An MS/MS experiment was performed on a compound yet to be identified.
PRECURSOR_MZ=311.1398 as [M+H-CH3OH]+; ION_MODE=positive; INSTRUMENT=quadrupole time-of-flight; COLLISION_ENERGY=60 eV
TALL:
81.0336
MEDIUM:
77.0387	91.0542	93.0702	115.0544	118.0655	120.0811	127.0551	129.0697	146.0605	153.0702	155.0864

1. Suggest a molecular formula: C19H22N2O4
2. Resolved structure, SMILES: C(c1ccco1)N1CC(C(=O)NCc2ccccc2COC)CC1=O
